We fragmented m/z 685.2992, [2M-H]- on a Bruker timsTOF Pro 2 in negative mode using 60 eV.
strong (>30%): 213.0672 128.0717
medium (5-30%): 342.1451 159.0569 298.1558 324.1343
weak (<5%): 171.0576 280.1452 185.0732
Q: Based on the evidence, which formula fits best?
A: C18H21N3O4
Q: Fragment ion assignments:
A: 342.1451 C18H20N3O4-, 324.1343 C18H18N3O3-, 298.1558 C17H20N3O2-, 213.0672 C12H9N2O2-, 159.0569 C9H7N2O-, 128.0717 C6H10NO2-
Q: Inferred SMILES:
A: O=C(CCCc1nc2ccccc2c(=O)[nH]1)NC1(C(=O)O)CCCC1
